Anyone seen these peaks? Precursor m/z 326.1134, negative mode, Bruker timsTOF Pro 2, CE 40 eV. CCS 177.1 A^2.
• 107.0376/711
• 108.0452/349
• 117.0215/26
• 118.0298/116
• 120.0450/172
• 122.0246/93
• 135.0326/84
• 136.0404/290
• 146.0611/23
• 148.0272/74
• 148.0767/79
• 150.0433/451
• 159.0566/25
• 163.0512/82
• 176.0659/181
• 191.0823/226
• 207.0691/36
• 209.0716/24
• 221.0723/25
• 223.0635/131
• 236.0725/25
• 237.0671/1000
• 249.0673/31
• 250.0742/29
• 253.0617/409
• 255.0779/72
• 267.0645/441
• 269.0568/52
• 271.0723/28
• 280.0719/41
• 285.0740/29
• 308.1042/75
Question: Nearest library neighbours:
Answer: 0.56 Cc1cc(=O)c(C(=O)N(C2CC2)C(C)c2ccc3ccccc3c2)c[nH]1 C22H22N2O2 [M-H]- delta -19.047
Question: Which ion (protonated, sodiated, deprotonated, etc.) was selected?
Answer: [M-H]-
Question: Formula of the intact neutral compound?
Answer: C17H17N3O4
Question: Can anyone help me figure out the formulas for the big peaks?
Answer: 253.0617 C14H9N2O3-; 237.0671 C14H9N2O2-; 191.0823 C10H11N2O2-; 150.0433 C7H6N2O2-; 136.0404 C7H6NO2-; 120.0450 C7H6NO-; 108.0452 C6H6NO-; 107.0376 C6H5NO-
Question: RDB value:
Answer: 11
Question: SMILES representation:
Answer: Cc1cc(=O)c(C(=O)N(Cc2ccc([N+](=O)[O-])cc2)C2CC2)c[nH]1
